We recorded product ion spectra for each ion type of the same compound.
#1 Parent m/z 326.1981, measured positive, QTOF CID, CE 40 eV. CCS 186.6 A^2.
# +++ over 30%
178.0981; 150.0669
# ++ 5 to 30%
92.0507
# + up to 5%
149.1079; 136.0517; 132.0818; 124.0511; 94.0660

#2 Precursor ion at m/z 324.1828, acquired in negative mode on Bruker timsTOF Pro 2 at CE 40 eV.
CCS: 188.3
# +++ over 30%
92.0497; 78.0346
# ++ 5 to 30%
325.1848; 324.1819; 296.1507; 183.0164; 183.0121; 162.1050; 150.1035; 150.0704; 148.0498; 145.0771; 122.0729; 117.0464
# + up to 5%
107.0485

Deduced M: 325.1908 from 326.1981 as [M+H]+; 325.1901 from 324.1828 as [M-H]-.
What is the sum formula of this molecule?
C18H23N5O
Fragment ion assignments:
from the [M+H]+ precursor, 178.0981 C9H12N3O+; 150.0669 C7H8N3O+; 149.1079 C9H13N2+; 92.0507 C6H6N+
Connectivity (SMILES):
Cn1nc(C2CCC2)cc1NC(=O)N(Cc1cccnc1)C1CC1
